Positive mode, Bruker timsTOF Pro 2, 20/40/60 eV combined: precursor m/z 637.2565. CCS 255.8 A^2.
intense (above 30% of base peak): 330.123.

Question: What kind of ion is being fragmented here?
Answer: [2M+Na]+
Question: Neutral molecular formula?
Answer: C15H18FN3O3
Question: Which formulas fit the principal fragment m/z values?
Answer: 330.123 C15H18FN3NaO3+
